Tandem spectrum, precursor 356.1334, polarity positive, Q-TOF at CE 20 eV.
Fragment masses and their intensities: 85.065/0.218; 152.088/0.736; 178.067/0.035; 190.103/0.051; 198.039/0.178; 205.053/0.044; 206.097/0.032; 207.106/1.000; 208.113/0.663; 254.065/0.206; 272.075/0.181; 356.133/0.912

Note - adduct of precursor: [M+H]+
Candidate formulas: C10H22N5O7P (+1.2 ppm), C17H22FNO4S (+2.2 ppm), C18H15F2N5O (+4.7 ppm), C11H23FN5O3PS (+5.1 ppm), C20H21NO3S (+5.4 ppm); 75 CHNOPSFCl formulas within 10 ppm
Formula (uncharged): C17H22FNO4S
Annotated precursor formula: C17H23FNO4S+
Assigned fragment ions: 272.075 C12H15FNO3S+, 254.065 C12H13FNO2S+, 208.113 C12H15FNO+, 205.053 C8H13O4S+, 198.039 C9H9FNOS+, 190.103 C12H13FN+, 152.088 C9H11FN+, 85.065 C5H9O+
Give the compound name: 1-(8-fluoro-1,2,3,4-tetrahydroquinolin-1-yl)-2-(oxane-4-sulfonyl)propan-1-one
Structure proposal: CC(C(=O)N1CCCc2cccc(F)c21)S(=O)(=O)C1CCOCC1
